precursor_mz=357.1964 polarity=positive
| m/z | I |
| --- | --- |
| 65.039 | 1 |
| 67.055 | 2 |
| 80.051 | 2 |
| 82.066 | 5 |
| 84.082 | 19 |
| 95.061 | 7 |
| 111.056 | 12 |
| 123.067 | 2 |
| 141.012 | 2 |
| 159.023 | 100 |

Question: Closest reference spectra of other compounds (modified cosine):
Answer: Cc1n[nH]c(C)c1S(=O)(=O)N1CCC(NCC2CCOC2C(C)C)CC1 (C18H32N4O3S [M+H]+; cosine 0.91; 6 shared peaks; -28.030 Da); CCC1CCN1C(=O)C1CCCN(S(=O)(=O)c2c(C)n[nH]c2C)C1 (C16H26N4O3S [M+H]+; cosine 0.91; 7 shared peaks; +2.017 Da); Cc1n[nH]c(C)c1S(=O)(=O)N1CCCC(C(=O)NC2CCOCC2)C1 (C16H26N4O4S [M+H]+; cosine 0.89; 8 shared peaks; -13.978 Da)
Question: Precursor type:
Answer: [M+H]+
Question: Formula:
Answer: C16H28N4O3S
Question: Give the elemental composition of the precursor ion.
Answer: C16H29N4O3S+
Question: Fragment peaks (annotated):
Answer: 95.061 C5H7N2+, 84.082 C5H10N+, 82.066 C5H8N+
Question: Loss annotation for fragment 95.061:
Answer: C11H22N2O3S
Question: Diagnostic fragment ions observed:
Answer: 84.082 = tetrahydropyridinium (piperidine type)
Question: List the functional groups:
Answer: methoxy; secondary amine; sulfonamide; piperidine; pyrazole
Question: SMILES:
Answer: COC1CCCC1NC1CCN(S(=O)(=O)c2c(C)n[nH]c2C)CC1
Question: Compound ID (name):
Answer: 1-[(3,5-dimethyl-1H-pyrazol-4-yl)sulfonyl]-N-[(1R,2R)-2-methoxycyclopentyl]piperidin-4-amine
Question: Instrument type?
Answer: Bruker timsTOF Pro 2
Question: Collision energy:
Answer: 60 eV
Question: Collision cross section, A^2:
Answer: 182.6
